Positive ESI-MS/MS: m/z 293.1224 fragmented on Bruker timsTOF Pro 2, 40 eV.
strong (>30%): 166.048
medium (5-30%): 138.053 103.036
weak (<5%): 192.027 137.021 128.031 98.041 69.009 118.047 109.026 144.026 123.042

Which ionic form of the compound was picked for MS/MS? [M+H]+. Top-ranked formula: C11H15F3N4O2. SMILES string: C1C(C(N)=O)C(C(F)(F)F)CN1c1nc(C(C)C)no1.
